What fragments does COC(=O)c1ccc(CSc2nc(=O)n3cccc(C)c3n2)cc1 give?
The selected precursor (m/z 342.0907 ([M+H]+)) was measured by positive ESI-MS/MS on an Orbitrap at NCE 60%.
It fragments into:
mz,Relative
97.011,129
121.065,999
149.060,347
